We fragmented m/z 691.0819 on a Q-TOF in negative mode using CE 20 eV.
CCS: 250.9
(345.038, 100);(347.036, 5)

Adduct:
[2M-H]-
From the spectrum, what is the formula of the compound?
C16H14N2O3S2
Sum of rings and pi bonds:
11
